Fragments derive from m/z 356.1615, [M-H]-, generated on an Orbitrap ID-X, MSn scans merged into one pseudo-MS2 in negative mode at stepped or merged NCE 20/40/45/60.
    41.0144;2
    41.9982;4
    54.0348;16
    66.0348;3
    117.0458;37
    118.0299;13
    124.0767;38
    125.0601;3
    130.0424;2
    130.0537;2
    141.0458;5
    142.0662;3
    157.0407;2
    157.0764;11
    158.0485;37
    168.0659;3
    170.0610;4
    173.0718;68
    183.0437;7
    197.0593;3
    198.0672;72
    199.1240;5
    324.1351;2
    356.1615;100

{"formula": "C19H23N3O4", "precursor_ion": "C19H22N3O4-", "fragments": "198.0672 C11H8N3O-, 173.0718 C10H9N2O-, 158.0485 C9H6N2O-, 124.0767 C7H10NO-, 54.0348 C3H4N-", "diagnostic_ions": "41.9982 = cyanate", "smiles": "COc1ccccc1-c1nn(C)cc1C(=O)NC1CCC(C(=O)O)CC1"}
